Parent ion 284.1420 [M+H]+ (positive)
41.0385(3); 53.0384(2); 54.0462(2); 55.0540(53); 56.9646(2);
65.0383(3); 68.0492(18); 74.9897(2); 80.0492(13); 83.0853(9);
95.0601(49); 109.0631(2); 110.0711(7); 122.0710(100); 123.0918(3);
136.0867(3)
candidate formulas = C13H21N3O2S (-2.6 ppm), C11H15F2N7 (-3.4 ppm), C13H18F5N (-4.3 ppm); 10 CHNOPSFCl formulas within 5 ppm
formula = C13H21N3O2S
rdbe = 5
smiles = O=S(=O)(CCn1cc(C2CC2)nn1)C1CCCCC1
instrument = Orbitrap ID-X
collision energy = NCE 60
